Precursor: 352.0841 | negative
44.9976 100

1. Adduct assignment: [M+HCOO]-
2. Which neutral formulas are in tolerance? C11H10F5N5 (+0.8 ppm), C13H16F3NO2S (+1.7 ppm), C16H18FNS2 (-1.9 ppm), C9H18N5O3PS (-2.9 ppm), C16H10FN5O (-3.4 ppm); 23 CHNOPSFCl formulas within 5 ppm
3. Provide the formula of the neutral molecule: C11H10F5N5
4. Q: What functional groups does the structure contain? piperidine, trifluoromethyl
5. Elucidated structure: c1(N2CCC(F)(F)CC2)ccc2nnc(C(F)(F)F)n2n1
6. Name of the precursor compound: 4,4-difluoro-1-[3-(trifluoromethyl)-[1,2,4]triazolo[4,3-b]pyridazin-6-yl]piperidine
7. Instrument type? Orbitrap ID-X
8. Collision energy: NCE 60
